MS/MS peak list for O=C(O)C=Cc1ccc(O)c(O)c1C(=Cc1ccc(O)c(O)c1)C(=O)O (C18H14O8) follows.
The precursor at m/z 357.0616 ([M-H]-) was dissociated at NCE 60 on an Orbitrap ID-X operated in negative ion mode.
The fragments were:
Strong: 109.0292 [C6H5O2-]
Medium: 159.0450 [C10H7O2-]
Weak: 108.0214 [C6H4O2-], 121.0293, 123.0449, 145.0294 [C9H5O2-], 147.0450 [C9H7O2-], 158.0373 [C10H6O2-]
